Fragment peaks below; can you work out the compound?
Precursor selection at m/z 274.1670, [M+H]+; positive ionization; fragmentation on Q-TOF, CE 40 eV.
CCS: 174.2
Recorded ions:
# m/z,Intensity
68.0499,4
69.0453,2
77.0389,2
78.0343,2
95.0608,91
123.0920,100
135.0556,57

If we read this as [M+H]+, the neutral should be 274.1670 - 1.0073 = 273.1597 Da.
At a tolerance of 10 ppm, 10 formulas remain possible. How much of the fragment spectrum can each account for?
C11H20FN5O2 -1.4 ppm, 78%
C14H19N5O +2.8 ppm, 100%
C12H24N3O2P -3.3 ppm, 78%
C13H24ClN3O -3.9 ppm, 77%
C11H23N5OS -9.5 ppm, 78%
Record: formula C14H19N5O; mass accuracy +2.8 ppm; RDBE 8; chosen by fragment support.
MS2 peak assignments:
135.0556 C7H7N2O+, loss of C7H13N3
123.0920 C7H11N2+, loss of C7H9N3O
95.0608 C5H7N2+, loss of C9H13N3O
Bond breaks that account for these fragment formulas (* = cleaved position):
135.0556 *C(=O)c1cc2n(n1)CCC2
123.0920 *C(C)c1cnn(CC)c1
95.0608 *c1cnn(CC)c1
The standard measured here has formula C14H19N5O and structure c1c(C(C)NC(=O)c2cc3n(n2)CCC3)cnn1CC.
